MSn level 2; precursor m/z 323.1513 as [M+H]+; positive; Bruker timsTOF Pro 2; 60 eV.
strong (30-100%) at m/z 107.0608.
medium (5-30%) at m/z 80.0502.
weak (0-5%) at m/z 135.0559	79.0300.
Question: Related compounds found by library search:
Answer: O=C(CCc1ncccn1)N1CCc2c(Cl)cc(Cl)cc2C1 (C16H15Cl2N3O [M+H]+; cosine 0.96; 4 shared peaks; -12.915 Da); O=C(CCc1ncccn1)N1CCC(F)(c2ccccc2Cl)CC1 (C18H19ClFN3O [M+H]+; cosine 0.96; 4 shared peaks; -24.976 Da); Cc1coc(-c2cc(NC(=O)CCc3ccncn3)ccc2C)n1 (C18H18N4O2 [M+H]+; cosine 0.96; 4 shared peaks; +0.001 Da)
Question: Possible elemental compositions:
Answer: C18H18N4O2 (+3.3 ppm), C15H28ClO3P (-7.6 ppm), C15H24F2O3S (+8.1 ppm), C15H19F5N2 (-8.7 ppm); 37 CHNOPSFCl formulas within 10 ppm
Question: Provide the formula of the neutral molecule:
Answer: C18H18N4O2
Question: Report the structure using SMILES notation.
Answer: N#Cc1cccc(C2CN(C(=O)CCc3ccncn3)CCO2)c1
